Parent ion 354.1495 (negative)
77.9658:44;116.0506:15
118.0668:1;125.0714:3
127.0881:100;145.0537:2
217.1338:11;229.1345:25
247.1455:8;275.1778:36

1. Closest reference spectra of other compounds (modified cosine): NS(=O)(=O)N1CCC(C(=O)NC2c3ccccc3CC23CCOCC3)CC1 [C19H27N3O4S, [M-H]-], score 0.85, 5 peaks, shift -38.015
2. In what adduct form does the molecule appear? [M-H]-
3. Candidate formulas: C16H25N3O4S (+0.6 ppm), C15H28F2NO2PS (+6.0 ppm), C18H23F2NO4 (-7.7 ppm), C11H23ClFN7O3 (+9.2 ppm); 56 CHNOPSFCl formulas within 10 ppm
4. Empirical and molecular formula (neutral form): C16H25N3O4S
5. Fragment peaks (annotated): 275.1778 C16H23N2O2-; 127.0881 C6H11N2O-; 77.9658 NO2S-
6. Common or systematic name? N-{[2-(ethoxymethyl)phenyl]methyl}-1-sulfamoylpiperidine-4-carboxamide
7. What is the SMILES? CCOCc1ccccc1CNC(=O)C1CCN(S(N)(=O)=O)CC1
8. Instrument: Bruker timsTOF Pro 2
9. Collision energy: 40 eV
10. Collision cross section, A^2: 181.8
